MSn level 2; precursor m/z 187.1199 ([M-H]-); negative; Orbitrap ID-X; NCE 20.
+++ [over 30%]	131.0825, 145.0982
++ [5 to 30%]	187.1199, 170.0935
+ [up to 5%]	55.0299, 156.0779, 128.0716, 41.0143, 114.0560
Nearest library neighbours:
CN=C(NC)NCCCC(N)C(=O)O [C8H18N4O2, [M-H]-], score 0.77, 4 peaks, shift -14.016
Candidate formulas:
C7H16N4O2 (-0.8 ppm)
MolecularFormula:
C7H16N4O2
Main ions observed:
170.0935 C7H12N3O2-; 55.0299 C2H3N2-
